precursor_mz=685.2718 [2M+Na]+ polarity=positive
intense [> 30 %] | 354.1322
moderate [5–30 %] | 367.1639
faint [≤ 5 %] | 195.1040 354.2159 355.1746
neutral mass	331.1420
formula	C18H21NO5
fragments	354.1322 C18H21NNaO5+
name	methyl 4-(5-ethyl-1-benzofuran-3-amido)oxane-4-carboxylate
smiles	C(=O)(OC)C1(NC(=O)c2coc3ccc(CC)cc23)CCOCC1
instrument	Bruker timsTOF Pro 2
collision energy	60 eV
ccs	258.0
